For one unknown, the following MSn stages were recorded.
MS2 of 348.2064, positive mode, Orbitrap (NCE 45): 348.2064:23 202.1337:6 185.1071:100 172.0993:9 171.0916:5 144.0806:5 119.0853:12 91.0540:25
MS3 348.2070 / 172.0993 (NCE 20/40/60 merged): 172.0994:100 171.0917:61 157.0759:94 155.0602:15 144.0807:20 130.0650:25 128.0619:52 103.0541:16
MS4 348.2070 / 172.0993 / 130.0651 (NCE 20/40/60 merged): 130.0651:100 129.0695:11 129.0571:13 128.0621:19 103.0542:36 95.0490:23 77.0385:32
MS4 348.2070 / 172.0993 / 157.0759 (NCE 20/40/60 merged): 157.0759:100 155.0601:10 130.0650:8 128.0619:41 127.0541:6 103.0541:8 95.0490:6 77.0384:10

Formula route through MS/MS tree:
C22H26N3O+, minus C11H14NO gives C11H12N2+, minus C2H4N gives C9H8N+
C22H26N3O+, minus C11H14NO gives C11H12N2+, minus CH3 gives C10H9N2+
{"adduct": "[M+H]+", "formula": "C22H25N3O", "smiles": "CCC(C(=O)NCCc1ccc(-c2ccnn2C)cc1)c1ccccc1"}
